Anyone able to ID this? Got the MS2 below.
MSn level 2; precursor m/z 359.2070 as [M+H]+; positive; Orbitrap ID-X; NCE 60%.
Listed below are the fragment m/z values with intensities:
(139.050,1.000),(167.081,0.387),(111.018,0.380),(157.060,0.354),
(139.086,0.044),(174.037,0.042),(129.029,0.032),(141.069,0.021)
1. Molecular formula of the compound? C19H26N4O3
2. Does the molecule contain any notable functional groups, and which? amide; methoxy; aniline nitrogen; benzene ring; piperazine; pyrazole
3. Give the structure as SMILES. CCOc1nn(CC)cc1C(=O)N1CCN(c2ccccc2OC)CC1
